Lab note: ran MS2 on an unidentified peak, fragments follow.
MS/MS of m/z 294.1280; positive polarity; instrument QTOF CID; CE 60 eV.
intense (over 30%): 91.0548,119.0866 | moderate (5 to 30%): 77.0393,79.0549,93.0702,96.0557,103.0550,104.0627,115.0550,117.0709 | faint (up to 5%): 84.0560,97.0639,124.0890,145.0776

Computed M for [M+H]+: 294.1280 - 1.0073 = 293.1207
28 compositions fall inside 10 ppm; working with C14H19N3O2S (+3.2 ppm; RDBE 7).
Sub-formulas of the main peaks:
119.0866 C9H11+, loss of C5H9N3O2S
117.0709 C9H9+, loss of C5H11N3O2S
104.0627 C8H8+, loss of C6H12N3O2S
103.0550 C8H7+, loss of C6H13N3O2S
93.0702 C7H9+, loss of C7H11N3O2S
91.0548 C7H7+, loss of C7H13N3O2S; benzyl/tropylium
77.0393 C6H5+, loss of C8H15N3O2S; phenyl
Fragments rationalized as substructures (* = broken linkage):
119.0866 *Cc1cc(C)ccc1C
117.0709 *Cc1cc(C)ccc1C
104.0627 *c1cc(C)ccc1C
103.0550 *c1cc(C)ccc1C
Annotation: CCn1c(C)nnc1S(=O)(=O)Cc1cc(C)ccc1C, C14H19N3O2S
